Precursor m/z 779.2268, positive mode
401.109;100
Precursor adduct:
[2M+Na]+
So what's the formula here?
C19H17F3N2O3
Instrument:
Bruker timsTOF Pro 2
CE:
stepped 20/40/60 eV
Collision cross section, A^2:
266.1
